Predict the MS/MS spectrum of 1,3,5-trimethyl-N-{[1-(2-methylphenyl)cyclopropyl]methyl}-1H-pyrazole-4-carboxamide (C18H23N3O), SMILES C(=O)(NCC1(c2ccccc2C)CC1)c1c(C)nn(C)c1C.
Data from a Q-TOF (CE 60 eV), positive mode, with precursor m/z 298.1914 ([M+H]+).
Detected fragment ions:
# 30-100%
137.071 [C7H9N2O+], 115.055 [C9H7+], 91.054 [C7H7+], 111.092 [C6H11N2+]
# 5-30%
117.070 [C9H9+], 105.070 [C8H9+], 129.070 [C10H9+], 110.084 [C6H10N2+]
